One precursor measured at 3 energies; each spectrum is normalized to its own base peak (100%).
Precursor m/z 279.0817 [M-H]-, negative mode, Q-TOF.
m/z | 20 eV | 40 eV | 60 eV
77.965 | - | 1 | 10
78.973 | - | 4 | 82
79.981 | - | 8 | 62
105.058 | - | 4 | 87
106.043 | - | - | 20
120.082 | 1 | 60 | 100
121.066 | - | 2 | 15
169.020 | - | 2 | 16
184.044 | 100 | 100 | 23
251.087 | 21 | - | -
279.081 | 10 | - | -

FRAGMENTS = 251.087 C12H15N2O2S-; 184.044 C8H10NO2S-; 169.020 C7H7NO2S-; 79.981 H2NO2S-; 78.973 HNO2S-
FORMULA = C13H16N2O3S
SMILES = CCc1cccc(S(=O)(=O)NCCc2cnoc2)c1
NAME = 3-ethyl-N-[2-(1,2-oxazol-4-yl)ethyl]benzene-1-sulfonamide
